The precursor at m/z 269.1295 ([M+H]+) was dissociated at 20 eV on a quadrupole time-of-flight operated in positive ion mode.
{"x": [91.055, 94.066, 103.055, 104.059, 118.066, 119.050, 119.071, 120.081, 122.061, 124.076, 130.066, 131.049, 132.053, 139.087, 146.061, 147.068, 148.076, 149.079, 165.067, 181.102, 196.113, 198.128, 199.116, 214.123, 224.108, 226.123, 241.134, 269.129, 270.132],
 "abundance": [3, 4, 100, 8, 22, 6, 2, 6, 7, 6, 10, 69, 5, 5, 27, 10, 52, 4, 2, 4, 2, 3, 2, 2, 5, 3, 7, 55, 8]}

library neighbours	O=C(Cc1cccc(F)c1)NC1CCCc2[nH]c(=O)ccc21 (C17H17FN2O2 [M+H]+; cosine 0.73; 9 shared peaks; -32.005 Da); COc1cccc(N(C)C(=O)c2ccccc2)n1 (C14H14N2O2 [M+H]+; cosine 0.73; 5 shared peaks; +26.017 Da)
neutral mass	268.1212
formula	C16H16N2O2
fragments	241.134 C15H17N2O+; 148.076 C9H10NO+; 146.061 C9H8NO+; 131.049 C9H7O+; 130.066 C9H8N+; 122.061 C7H8NO+; 118.066 C8H8N+; 103.055 C8H7+
smiles	O=C(Nc1noc2c1CCCC2)C1Cc2ccccc21
